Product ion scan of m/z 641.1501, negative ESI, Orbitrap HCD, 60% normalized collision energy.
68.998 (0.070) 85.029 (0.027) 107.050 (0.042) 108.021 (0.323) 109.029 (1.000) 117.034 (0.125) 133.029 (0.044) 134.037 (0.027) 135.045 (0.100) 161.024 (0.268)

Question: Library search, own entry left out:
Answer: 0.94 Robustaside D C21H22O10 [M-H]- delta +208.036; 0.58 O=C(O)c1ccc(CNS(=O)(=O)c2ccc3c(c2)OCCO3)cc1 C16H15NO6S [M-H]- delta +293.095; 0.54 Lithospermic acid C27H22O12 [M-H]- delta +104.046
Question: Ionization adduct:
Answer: [M+HCOO]-
Question: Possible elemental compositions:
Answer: C30H28O13 (-1.8 ppm), C23H31ClF6N2O5S (-4.6 ppm), C27H31ClFN2O8P (+4.8 ppm); 469 CHNOPSFCl formulas within 5 ppm
Question: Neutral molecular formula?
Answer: C30H28O13
Question: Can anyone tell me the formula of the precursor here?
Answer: C31H29O15-
Question: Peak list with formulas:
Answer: 161.024 C9H5O3-; 135.045 C8H7O2-; 117.034 C8H5O-; 109.029 C6H5O2-; 108.021 C6H4O2-
Question: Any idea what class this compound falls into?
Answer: Lipids and lipid-like molecules / Saccharolipids
Question: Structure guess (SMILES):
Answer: C1(=O)C=CC(O)(C=CC(=O)OCC2OC(Oc3ccc(O)cc3)C(O)C(OC(=O)C=CC3(O)C=CC(=O)C=C3)C2O)C=C1
